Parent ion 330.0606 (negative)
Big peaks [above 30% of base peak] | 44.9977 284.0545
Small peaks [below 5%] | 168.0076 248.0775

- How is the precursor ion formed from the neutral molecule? [M+HCOO]-
- Which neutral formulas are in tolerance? C10H11F4NO4 (-0.1 ppm), C8H14ClF2N5S (-0.9 ppm), C10H12ClN5O3 (-1.6 ppm), C8H16FN3O3S2 (+2.4 ppm), C13H13F2NO2S (-3.9 ppm); 21 CHNOPSFCl formulas within 5 ppm
- Molecular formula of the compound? C10H12ClN5O3
- Peak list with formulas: 284.0545 C10H11ClN5O3-, 168.0076 C5H3ClN5-
- Key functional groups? alcohol; imidazole; pyrimidine; aryl chloride
- Annotation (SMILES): Nc1nc(Cl)nc2c1ncn2C1CC(O)C(CO)O1
- Give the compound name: Cladribine
- Instrument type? Orbitrap ID-X
- Collision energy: NCE 20%
